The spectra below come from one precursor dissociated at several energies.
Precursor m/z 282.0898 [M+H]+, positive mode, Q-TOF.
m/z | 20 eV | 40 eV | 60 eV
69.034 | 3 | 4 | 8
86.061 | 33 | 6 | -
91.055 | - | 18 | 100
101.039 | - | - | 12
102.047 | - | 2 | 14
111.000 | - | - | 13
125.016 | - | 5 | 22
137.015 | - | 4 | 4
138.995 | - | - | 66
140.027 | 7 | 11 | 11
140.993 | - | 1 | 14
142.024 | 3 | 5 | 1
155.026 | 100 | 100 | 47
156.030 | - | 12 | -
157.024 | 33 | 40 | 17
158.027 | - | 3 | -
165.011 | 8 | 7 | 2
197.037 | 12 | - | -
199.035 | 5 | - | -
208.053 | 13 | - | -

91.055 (C7H7+) becomes the base peak at high energy, while 155.026 (C8H8ClO+) holds that role at low energy.
fragments	208.053 C11H11ClNO+, 197.037 C10H10ClO2+, 155.026 C8H8ClO+, 140.027 C7H7ClN+, 125.016 C7H6Cl+, 111.000 C6H4Cl+, 102.047 C8H6+, 101.039 C8H5+
formula	C14H16ClNO3
name	methyl 3-(4-chlorophenyl)-3-(cyclopropylformamido)propanoate
smiles	COC(=O)CC(NC(=O)C1CC1)c1ccc(Cl)cc1
